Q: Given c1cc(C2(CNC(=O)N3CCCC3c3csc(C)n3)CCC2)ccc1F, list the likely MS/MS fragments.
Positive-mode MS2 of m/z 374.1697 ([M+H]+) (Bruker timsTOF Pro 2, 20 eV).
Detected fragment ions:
152.054 (75)
169.080 (999)
195.059 (150)
374.171 (272)
